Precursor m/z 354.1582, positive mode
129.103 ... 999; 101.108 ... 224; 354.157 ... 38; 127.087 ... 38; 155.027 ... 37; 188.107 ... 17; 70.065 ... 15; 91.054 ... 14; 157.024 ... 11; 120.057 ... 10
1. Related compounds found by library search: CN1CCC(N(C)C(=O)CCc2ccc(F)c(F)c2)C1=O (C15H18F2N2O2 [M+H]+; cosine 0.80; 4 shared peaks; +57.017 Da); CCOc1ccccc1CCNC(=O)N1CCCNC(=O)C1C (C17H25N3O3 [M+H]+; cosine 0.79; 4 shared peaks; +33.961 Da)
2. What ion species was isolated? [M+H]+
3. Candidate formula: C17H24ClN3O3
4. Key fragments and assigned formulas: 155.027 C8H8ClO+, 129.103 C6H13N2O+, 127.087 C6H11N2O+, 101.108 C5H13N2+
5. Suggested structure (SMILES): CCOc1ccc(Cl)cc1CCNC(=O)N1CCCN(C)C(=O)C1
6. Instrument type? Bruker timsTOF Pro 2
7. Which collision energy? stepped 20/40/60 eV
8. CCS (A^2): 172.6
